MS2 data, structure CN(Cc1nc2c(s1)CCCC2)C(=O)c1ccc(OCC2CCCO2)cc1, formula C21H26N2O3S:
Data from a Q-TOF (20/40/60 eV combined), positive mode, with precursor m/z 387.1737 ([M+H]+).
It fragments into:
s, > 30 %	121.0287 [C7H5O2+] / 152.0533 [C8H10NS+] / 205.0865 [C12H13O3+] / 387.1745 [C21H27N2O3S+]
m, 5–30 %	85.0649 [C5H9O+] / 93.0336 [C6H5O+] / 154.0496 / 236.1288 [C13H18NO3+]
w, ≤ 5 %	67.0546 [C5H7+] / 111.0265
CCS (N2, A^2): 205.0
